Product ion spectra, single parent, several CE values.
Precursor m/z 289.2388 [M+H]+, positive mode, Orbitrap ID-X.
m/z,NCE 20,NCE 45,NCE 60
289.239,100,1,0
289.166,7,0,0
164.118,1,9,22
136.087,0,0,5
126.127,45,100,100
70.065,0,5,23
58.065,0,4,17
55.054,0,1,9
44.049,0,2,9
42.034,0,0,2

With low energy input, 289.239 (C17H29N4+) is the prominent product ion; with high energy input, 126.127 (C8H16N+) is.
fragments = 164.118 C9H14N3+, 126.127 C8H16N+, 70.065 C4H8N+, 58.065 C3H8N+
formula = C17H28N4
smiles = N1(C)CCC(C(C)Nc2nc(C)nc3c2CCCC3)CC1
